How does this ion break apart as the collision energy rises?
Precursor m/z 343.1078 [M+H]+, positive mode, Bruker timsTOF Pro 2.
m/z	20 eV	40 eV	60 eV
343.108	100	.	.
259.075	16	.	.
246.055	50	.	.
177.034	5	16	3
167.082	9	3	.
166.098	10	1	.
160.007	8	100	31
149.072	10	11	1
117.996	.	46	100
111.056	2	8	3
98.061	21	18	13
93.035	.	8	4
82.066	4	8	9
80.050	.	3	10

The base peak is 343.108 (C13H19N4O5S+) when the collision energy is low and 117.996 (C3H4NO2S+) when it is high.
Note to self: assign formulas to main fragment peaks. 259.075 C10H15N2O4S+; 246.055 C8H12N3O4S+; 160.007 C5H6NO3S+; 149.072 C8H9N2O+; 117.996 C3H4NO2S+; 98.061 C5H8NO+. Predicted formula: C13H18N4O5S. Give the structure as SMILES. Cc1noc(C2CCC(CNS(=O)(=O)c3c(C)noc3C)O2)n1.
